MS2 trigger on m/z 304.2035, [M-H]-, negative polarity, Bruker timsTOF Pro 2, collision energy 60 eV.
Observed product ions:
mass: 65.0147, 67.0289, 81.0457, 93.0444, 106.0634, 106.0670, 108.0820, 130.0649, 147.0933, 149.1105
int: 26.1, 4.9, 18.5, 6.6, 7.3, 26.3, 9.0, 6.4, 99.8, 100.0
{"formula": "C17H27N3O2", "smiles": "COC1CCC(NC(=O)c2cc(C3CCCCC3)n[nH]2)CC1"}
